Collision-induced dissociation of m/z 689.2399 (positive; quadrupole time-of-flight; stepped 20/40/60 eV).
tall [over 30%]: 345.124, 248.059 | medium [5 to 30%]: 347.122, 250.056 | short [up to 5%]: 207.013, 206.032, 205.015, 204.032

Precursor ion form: [2M+H]+. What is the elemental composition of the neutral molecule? C16H17ClN6O. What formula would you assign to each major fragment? 248.059 C12H11ClN3O+, 205.015 C10H6ClN2O+, 204.032 C10H7ClN3+. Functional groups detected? amide; benzene ring; pyrazole; aryl chloride. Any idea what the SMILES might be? CCc1nncn1CCNC(=O)c1cc(-c2ccccc2Cl)[nH]n1.
